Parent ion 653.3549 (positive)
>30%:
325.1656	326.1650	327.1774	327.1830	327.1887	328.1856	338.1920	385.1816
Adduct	[2M+H]+
Neutral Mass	326.1743
Formula	C18H22N4O2
Fragments	327.1830 C18H23N4O2+, 325.1656 C18H21N4O2+
Rdbe	10
Instrument	Bruker timsTOF Pro 2
Collision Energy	20 eV
Ccs	252.2
